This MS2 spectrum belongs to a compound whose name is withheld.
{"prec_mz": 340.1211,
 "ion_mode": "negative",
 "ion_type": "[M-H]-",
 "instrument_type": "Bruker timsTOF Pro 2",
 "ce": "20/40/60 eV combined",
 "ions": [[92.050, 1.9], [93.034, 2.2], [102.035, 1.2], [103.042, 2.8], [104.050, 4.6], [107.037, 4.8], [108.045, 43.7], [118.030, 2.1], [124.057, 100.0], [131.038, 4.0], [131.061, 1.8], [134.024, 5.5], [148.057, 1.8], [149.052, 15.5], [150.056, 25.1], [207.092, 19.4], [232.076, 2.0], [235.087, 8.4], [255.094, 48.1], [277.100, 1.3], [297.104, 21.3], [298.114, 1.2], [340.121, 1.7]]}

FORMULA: C17H16FN5O2
SMILES: CC(=O)Nc1ccccc1OCc1nnnn1-c1cc(C)ccc1F
NAME: N-(2-{[1-(2-fluoro-5-methylphenyl)-1H-1,2,3,4-tetrazol-5-yl]methoxy}phenyl)acetamide
